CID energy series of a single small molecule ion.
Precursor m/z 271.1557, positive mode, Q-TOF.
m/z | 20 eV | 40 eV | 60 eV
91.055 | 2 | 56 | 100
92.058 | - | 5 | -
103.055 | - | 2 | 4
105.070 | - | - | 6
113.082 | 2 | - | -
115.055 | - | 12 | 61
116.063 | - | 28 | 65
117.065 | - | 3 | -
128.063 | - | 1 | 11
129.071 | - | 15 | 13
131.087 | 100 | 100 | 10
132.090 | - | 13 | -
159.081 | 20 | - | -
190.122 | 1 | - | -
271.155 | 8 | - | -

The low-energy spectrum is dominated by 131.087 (C10H11+), the high-energy spectrum by 91.055 (C7H7+).
1. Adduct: [M+H]+
2. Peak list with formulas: 159.081 C11H11O+; 131.087 C10H11+; 129.071 C10H9+; 128.063 C10H8+; 116.063 C9H8+; 115.055 C9H7+; 91.055 C7H7+
3. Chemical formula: C15H18N4O
4. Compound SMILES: Cc1cccc(C2(C(=O)N(C)Cc3nnc[nH]3)CC2)c1
